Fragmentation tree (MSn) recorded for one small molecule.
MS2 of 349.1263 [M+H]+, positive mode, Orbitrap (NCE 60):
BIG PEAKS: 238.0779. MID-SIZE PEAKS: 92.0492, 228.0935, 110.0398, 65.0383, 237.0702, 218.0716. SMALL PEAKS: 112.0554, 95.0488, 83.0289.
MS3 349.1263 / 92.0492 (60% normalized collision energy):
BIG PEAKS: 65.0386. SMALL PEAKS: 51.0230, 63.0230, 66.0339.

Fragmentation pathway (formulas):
C20H15F2N4+, minus C14H9F2N3 gives C6H6N+
- Determine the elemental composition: C20H14F2N4
- Enter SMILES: Fc1ccc(Nc2nc3ccccc3nc2Nc2ccc(F)cc2)cc1
